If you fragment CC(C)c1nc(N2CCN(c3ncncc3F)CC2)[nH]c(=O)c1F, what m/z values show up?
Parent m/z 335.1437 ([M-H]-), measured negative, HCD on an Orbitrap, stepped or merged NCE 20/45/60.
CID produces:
strong (>30%): 112.031 335.143
medium (5-30%): 65.014 196.088 222.104
weak (<5%): 67.030 92.025
